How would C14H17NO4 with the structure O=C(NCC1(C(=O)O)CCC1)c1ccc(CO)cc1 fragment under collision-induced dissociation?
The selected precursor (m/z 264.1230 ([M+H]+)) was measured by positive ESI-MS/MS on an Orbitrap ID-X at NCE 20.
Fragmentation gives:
MZ: 112.0756; 135.0440; 218.1179; 246.1127
Relative: 2; 100; 26; 80
ion: C6H10NO+; C8H7O2+; C13H16NO2+; C14H16NO3+
